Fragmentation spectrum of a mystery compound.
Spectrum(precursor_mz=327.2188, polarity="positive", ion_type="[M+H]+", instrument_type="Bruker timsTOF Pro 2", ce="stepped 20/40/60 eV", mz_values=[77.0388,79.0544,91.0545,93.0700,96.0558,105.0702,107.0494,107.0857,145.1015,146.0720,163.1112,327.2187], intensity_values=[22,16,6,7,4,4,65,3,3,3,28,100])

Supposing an [M+H]+ ion, M works out to 327.2188 - 1.0073 = 326.2115 Da.
Mass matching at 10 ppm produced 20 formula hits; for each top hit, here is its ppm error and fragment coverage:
C16H27FN4O2 -0.9 ppm, 81%
C17H31N2O2P -2.4 ppm, 78%
C19H26N4O +2.6 ppm, 81%
C18H30O5 +6.7 ppm, 76%
C16H30N4OS -7.7 ppm, 81%
Candidate C19H26N4O preferred (+2.6 ppm, RDBE 9); candidates such as C16H27FN4O2 achieve the same coverage only with more heteroatom kinds.
Formulas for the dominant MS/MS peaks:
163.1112 C11H15O+, loss of C8H12N4
145.1015 C11H13+, loss of C8H14N4O
107.0494 C7H7O+, loss of C12H20N4
105.0702 C8H9+, loss of C11H18N4O
96.0558 C4H6N3+, loss of C15H21NO
93.0700 C7H9+, loss of C12H18N4O
91.0545 C7H7+, loss of C12H20N4O; benzyl/tropylium
79.0544 C6H7+, loss of C13H20N4O
77.0388 C6H5+, loss of C13H22N4O; phenyl
Substructure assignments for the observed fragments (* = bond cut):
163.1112 *Cc1cccc(OCC(C)C)c1
96.0558 *Nc1ncccn1
93.0700 *Cc1cccc(*)c1
91.0545 *Cc1cccc(*)c1
Taken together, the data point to CC(C)COc1cccc(CN2CCC(Nc3ncccn3)C2)c1 (C19H26N4O).
